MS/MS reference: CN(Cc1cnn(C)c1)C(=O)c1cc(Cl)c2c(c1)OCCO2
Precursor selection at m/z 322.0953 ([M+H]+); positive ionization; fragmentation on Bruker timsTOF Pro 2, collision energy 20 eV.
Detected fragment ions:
95.0608 519 C5H7N2+
183.0210 106 C9H8ClO2+
197.0006 999 C9H6ClO3+
240.0429 30 C11H11ClNO3+
322.0958 180 C15H17ClN3O3+
